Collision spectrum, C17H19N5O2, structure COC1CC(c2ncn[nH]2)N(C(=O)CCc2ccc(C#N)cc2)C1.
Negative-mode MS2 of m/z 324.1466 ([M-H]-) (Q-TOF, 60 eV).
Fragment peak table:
Tall [above 30% of base peak]:
108.056 / 135.067 / 93.020 / 133.052 / 167.093
Medium [5-30%]:
118.041 / 102.034 / 106.041 / 94.040 / 68.025 / 109.052 / 81.033 / 128.049 / 82.041 / 105.046 / 95.036
Ion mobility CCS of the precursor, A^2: 178.9
